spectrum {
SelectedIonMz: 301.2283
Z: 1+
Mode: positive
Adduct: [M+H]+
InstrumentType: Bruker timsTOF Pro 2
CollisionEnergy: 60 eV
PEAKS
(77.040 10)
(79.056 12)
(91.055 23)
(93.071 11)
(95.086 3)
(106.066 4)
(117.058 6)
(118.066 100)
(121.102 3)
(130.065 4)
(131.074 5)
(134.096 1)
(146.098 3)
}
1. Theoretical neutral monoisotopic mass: 300.2202
2. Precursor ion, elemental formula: C19H29N2O+
3. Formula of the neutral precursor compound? C19H28N2O
4. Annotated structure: O=C(CCC1CCCCC1)NCCC1CNc2ccccc21
